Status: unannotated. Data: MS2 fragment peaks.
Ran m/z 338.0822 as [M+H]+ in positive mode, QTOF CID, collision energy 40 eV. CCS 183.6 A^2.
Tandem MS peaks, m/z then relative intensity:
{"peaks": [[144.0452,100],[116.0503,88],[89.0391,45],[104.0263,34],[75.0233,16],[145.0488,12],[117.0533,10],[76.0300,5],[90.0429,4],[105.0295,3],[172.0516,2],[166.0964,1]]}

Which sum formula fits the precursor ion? C15H12N7OS+
Top-ranked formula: C15H11N7OS
Suggested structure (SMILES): O=C(Nc1nnc(-c2cccs2)[nH]1)c1ccc(-n2ccnn2)cc1
